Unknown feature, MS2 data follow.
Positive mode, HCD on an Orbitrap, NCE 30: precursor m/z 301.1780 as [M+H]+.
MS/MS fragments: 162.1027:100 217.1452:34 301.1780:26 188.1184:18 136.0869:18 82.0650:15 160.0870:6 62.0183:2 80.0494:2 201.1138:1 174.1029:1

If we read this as [M+H]+, the neutral should be 301.1780 - 1.0073 = 300.1707 Da.
Candidates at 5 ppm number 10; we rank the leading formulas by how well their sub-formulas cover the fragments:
C15H20N6O +2.9 ppm, 99%
C12H21FN6O2 -0.9 ppm, 68%
C13H25N4O2P -2.6 ppm, 68%
Of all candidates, C15H20N6O explains the product ions best (+2.9 ppm, RDBE 9).
Annotated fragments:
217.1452 C12H17N4+, loss of C3H4N2O
188.1184 C11H14N3+, loss of C4H7N3O
162.1027 C9H12N3+, loss of C6H9N3O
160.0870 C9H10N3+, loss of C6H11N3O
136.0869 C7H10N3+, loss of C8H11N3O
82.0650 C5H8N+, loss of C10H13N5O
Substructures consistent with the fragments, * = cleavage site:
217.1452 *CN1CCN(c2ccc(C3CC3)nn2)CC1
188.1184 *CCN(CC*)c1ccc(C2CC2)nn1
136.0869 *N(*)c1ccc(C2CC2)nn1
Output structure Cc1nc(CN2CCN(c3ccc(C4CC4)nn3)CC2)no1, formula C15H20N6O.
